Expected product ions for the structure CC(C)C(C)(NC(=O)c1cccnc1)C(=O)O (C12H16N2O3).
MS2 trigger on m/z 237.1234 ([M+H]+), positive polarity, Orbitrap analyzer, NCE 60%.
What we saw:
+++ [30-100%]	79.0414 [C5H5N+] 80.0492 [C5H6N+] 123.0550 [C6H7N2O+]
++ [5-30%]	78.0335 [C5H4N+] 96.0441 [C5H6NO+] 106.0285 [C6H4NO+] 108.0441 [C6H6NO+] 148.0629 [C8H8N2O+]
